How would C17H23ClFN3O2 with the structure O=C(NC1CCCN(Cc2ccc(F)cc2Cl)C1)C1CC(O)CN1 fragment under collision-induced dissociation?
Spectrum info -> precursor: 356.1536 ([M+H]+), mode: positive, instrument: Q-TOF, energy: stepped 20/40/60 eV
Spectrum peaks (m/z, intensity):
Tall (>30%): 143.0070,226.0804,356.1542. Medium (5-30%): 86.0610,243.1070. Short (<5%): 107.0302,228.0640,271.1025.
CCS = 183.1
